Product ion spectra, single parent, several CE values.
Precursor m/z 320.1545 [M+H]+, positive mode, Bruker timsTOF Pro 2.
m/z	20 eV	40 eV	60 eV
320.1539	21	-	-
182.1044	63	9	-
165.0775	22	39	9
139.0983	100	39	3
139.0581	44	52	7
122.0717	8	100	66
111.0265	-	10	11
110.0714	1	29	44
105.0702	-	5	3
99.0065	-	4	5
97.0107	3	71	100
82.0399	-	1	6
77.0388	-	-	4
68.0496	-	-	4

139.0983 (C6H11N4+) dominates at low energy and 97.0107 (C5H5S+) at high energy.
Note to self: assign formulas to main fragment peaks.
182.1044 C7H12N5O+, 165.0775 C7H9N4O+, 139.0983 C6H11N4+, 139.0581 C8H11S+, 122.0717 C6H8N3+, 110.0714 C5H8N3+, 97.0107 C5H5S+
What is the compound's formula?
C15H21N5OS
Identity:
1-[2-methyl-1-(thiophen-2-yl)propyl]-3-({5H,6H,7H-pyrrolo[2,1-c][1,2,4]triazol-3-yl}methyl)urea
SMILES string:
C1CCn2c1nnc2CNC(=O)NC(c1cccs1)C(C)C
